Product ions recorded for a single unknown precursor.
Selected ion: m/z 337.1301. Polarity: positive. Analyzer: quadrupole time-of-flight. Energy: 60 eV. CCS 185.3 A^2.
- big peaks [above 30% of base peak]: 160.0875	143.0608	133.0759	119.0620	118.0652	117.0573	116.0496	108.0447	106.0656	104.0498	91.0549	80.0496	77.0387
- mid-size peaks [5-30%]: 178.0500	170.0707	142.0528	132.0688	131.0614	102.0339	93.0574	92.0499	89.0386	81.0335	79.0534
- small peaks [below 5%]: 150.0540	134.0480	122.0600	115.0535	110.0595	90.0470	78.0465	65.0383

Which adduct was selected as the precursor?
[M+H]+
Propose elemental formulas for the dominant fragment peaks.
160.0875 C9H10N3+, 143.0608 C9H7N2+, 106.0656 C7H8N+
Note: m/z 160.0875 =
C9H10N3+
What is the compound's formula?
C18H16N4O3
Sum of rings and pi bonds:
13
Structural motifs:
amide, phenol, benzene ring, pyrazole
Which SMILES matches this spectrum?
c1cc(O)c(C(=O)Nc2ccn(-c3ccccc3)n2)cc1NC(C)=O
